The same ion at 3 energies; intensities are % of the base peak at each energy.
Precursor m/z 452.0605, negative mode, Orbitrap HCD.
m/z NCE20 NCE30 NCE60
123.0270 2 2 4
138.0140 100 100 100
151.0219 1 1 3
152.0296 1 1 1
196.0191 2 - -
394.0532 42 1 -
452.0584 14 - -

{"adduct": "[M-H]-", "fragments": "138.0140 C7H6OS-", "formula": "C21H18F3NO3S2", "class": "Phenoxyacetic acid derivatives", "smiles": "Cc1cc(SCc2sc(-c3ccc(C(F)(F)F)cc3)nc2C)ccc1OCC(=O)O"}
